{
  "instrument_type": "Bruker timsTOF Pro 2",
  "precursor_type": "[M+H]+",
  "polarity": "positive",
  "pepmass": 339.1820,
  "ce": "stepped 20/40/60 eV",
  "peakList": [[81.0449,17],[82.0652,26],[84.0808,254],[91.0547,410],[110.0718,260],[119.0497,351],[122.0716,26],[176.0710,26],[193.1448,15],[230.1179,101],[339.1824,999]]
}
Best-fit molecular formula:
C19H22N4O2
Proposed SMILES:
CN(c1cccnn1)C1CCN(C(=O)C2Cc3ccccc3O2)CC1
